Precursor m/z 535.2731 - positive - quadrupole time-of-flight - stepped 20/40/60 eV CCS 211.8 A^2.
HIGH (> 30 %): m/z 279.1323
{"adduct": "[2M+Na]+", "formula": "C12H20N2O4", "fragments": "279.1323 C12H20N2NaO4+"}
